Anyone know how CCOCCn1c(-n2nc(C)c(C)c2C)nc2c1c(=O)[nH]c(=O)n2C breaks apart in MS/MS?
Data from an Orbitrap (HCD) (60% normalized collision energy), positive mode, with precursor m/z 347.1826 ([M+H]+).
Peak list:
Product m/z	42.034	45.034	67.029	80.049	96.081	111.092	120.056	122.084	123.092	139.087	148.087	150.103	162.103	164.082	177.114	189.114	217.109	229.109	258.135	301.141
int	8	8	13	11	6	14	28	5	78	100	15	7	13	7	9	21	7	23	7	9
ann	-	C2H5O+	-	C5H6N+	-	C6H11N2+	-	-	-	-	-	-	-	-	-	-	-	-	-	C14H17N6O2+
